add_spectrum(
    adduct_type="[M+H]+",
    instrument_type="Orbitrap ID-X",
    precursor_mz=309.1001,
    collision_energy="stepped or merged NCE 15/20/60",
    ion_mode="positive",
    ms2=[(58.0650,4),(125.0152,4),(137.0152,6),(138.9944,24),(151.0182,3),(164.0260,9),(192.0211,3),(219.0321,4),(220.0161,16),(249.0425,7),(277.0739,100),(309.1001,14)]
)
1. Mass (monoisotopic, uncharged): 308.0928
2. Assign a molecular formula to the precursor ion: C15H18ClN2O3+
3. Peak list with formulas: 277.0739 C14H14ClN2O2+, 249.0425 C12H10ClN2O2+, 220.0161 C11H7ClNO2+, 219.0321 C11H8ClN2O+, 164.0260 C9H7ClN+
4. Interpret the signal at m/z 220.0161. C11H7ClNO2+
5. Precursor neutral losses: CH4O (methanol) to 277.0739
6. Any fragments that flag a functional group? 125.0152 = chlorobenzyl
7. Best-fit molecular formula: C15H17ClN2O3
8. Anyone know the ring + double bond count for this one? 8
9. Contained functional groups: amide, methoxy, benzene ring, aryl chloride
10. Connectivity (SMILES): COCCCNC(=O)Cc1cc(-c2ccc(Cl)cc2)on1
11. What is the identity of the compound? 2-(5-(4-chlorophenyl)isoxazol-3-yl)-N-(3-methoxypropyl)acetamide
